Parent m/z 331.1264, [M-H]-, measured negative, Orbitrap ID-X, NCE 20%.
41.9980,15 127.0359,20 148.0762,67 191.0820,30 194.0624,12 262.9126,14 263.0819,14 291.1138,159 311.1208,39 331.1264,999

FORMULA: C18H18F2N2O2
PRECURSOR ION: C18H17F2N2O2-
FRAGMENTS: 311.1208 C18H16FN2O2-, 291.1138 C18H15N2O2-, 148.0762 C9H10NO-
RDBE: 10
SMILES: O=C(NCCc1cccc(F)c1F)c1cc(=O)[nH]c2c1CCCC2
